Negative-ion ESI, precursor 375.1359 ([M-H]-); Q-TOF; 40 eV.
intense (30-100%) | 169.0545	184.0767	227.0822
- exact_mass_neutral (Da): 376.1423
- What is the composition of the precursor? C22H19N2O4-
- Which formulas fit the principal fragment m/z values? 227.0822 C13H11N2O2-, 184.0767 C12H10NO-, 169.0545 C11H7NO-
- The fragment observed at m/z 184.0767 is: C12H10NO-
- Anyone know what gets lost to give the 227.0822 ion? C9H8O2
- Based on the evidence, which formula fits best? C22H20N2O4
- Calculate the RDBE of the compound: 14
- Can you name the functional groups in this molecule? carboxylic acid, amide, methoxy, benzene ring, pyridine
- Structure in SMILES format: COc1ccc(-c2cncc(C(=O)NCC(C(=O)O)c3ccccc3)c2)cc1
- Substance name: 3-{[5-(4-methoxyphenyl)pyridin-3-yl]formamido}-2-phenylpropanoic acid
